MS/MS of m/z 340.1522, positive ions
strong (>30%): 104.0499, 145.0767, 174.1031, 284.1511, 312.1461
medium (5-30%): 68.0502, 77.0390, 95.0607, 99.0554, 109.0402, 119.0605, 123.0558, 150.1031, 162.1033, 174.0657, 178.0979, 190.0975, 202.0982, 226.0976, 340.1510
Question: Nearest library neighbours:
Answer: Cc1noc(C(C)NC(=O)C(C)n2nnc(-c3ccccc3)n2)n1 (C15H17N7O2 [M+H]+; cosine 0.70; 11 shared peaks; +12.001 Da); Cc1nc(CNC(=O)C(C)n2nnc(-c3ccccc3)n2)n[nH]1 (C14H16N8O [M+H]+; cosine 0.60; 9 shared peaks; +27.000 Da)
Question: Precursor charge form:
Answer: [M+H]+
Question: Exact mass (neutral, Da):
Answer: 339.1444
Question: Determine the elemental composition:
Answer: C16H17N7O2
Question: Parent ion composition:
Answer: C16H18N7O2+
Question: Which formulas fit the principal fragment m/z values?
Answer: 123.0558 C6H7N2O+; 95.0607 C5H7N2+; 77.0390 C6H5+
Question: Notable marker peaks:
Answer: 77.0390 = phenyl
Question: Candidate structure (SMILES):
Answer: CC(C(=O)NCc1nc(C2CC2)no1)n1nnc(-c2ccccc2)n1
Question: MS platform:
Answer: Bruker timsTOF Pro 2
Question: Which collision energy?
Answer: stepped 20/40/60 eV
Question: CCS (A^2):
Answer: 181.8
